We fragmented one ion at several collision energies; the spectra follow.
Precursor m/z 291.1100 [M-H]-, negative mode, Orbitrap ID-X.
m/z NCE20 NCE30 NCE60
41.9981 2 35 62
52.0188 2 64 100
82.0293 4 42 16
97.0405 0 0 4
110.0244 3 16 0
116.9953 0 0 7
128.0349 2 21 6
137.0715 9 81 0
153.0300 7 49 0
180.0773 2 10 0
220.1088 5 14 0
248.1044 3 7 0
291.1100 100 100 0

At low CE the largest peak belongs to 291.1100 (C13H15N4O4-); by high CE, 52.0188 (C3H2N-) is largest.
fragments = 220.1088 C11H14N3O2-; 180.0773 C8H10N3O2-; 153.0300 C6H5N2O3-; 137.0715 C7H9N2O-; 110.0244 C5H4NO2-; 82.0293 C4H4NO-; 52.0188 C3H2N-; 41.9981 CNO-
formula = C13H16N4O4
smiles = O=C1CCC(NC(=O)c2ccc(=O)n(CCC)n2)C(=O)N1
